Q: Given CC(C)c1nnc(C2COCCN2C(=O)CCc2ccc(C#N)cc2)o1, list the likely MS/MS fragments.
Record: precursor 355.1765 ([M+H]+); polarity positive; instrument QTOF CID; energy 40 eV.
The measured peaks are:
m/z=86.0602; y=100; assignment=C4H8NO+,
m/z=103.0551; y=5; assignment=C8H7+,
m/z=111.0561; y=7; assignment=C5H7N2O+,
m/z=113.0715; y=22; assignment=C5H9N2O+,
m/z=130.0660; y=53; assignment=C9H8N+
Ion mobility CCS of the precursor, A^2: 177.3
